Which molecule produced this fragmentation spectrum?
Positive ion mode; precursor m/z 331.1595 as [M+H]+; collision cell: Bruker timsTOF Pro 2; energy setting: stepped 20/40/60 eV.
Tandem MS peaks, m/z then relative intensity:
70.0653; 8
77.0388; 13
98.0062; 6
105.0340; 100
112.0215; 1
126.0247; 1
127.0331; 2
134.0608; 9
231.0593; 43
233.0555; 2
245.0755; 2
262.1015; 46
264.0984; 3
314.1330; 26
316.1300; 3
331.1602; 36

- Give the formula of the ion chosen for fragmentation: C17H23N4OS+
- What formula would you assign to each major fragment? 262.1015 C13H16N3OS+; 231.0593 C12H11N2OS+; 105.0340 C7H5O+
- Determine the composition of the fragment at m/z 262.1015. C13H16N3OS+
- What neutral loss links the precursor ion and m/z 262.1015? C4H7N
- Are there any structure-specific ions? 105.0340 = benzoyl, 77.0388 = phenyl
- Proposed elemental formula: C17H22N4OS
- Groups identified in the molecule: amide, primary amine, tertiary amine, benzene ring, thiazole
- Identify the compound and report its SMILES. CN(Cc1csc(CNC(=O)c2ccccc2)n1)C1CC(N)C1
